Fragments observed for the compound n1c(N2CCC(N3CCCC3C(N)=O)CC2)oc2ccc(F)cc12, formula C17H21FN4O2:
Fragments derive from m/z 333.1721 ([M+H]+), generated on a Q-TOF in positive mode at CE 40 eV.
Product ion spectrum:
strong (>30%): 110.0971 165.0463 219.0934
medium (5-30%): 191.0622
weak (<5%): 70.0659 127.0869
CCS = 168.4
